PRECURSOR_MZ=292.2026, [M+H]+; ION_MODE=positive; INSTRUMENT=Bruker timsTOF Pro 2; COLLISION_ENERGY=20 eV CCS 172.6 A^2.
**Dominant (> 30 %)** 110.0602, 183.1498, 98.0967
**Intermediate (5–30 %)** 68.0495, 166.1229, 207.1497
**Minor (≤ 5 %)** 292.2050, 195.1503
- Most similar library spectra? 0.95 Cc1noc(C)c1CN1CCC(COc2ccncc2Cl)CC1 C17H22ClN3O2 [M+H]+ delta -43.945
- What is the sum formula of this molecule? C16H25N3O2
- Write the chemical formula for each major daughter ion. 183.1498 C10H19N2O+, 166.1229 C10H16NO+, 110.0602 C6H8NO+, 98.0967 C6H12N+, 68.0495 C4H6N+
- Inferred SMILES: C=CCNC(=O)C1(NCc2c(C)noc2C)CCCCC1
